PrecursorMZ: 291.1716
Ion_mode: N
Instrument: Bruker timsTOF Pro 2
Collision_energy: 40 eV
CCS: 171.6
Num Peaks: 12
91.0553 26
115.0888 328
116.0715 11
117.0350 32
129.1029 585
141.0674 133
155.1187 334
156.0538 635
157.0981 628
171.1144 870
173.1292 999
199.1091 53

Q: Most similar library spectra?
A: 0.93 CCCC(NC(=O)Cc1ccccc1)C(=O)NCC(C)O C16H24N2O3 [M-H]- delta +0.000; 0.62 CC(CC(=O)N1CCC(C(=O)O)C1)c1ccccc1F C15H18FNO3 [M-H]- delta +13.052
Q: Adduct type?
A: [M-H]-
Q: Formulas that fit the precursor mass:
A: C16H24N2O3 (+0.6 ppm), C14H29O4P (-5.0 ppm), C14H21FN6 (-7.9 ppm), C14H23F3N2O (+9.0 ppm), C12H20N8O (+9.8 ppm); 14 CHNOPSFCl formulas within 10 ppm
Q: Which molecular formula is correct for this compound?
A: C16H24N2O3
Q: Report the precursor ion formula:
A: C16H23N2O3-
Q: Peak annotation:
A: 173.1292 C8H17N2O2-; 171.1144 C8H15N2O2-; 157.0981 C7H13N2O2-; 156.0538 C6H8N2O3-; 129.1029 C6H13N2O-
Q: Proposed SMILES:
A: CC(O)CNC(=O)C(NC(=O)Cc1ccccc1)C(C)C
